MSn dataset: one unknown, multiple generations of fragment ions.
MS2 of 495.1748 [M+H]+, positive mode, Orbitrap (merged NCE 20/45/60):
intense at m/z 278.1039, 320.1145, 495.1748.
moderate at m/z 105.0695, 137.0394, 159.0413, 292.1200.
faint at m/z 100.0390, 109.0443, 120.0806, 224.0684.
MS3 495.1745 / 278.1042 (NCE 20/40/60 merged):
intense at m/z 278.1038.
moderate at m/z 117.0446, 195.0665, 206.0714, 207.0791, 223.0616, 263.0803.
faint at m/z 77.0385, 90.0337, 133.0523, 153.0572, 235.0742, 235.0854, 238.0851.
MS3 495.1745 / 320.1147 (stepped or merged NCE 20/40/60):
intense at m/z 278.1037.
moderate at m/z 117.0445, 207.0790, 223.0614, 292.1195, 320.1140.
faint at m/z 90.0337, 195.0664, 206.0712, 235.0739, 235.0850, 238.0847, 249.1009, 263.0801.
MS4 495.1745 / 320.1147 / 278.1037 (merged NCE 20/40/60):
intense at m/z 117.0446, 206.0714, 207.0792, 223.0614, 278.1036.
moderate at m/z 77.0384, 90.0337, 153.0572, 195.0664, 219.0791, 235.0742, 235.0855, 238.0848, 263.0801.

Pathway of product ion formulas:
C25H22F3N6O2+, minus C10H10F3NO gives C15H12N5O+
C25H22F3N6O2+, minus C8H8F3N gives C17H14N5O2+, minus C2H2O gives C15H12N5O+
1. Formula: C25H21F3N6O2
2. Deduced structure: COc1ccc(-c2cc3c4nnc(CCC(=O)NCc5ccccc5C(F)(F)F)n4ccn3n2)cc1
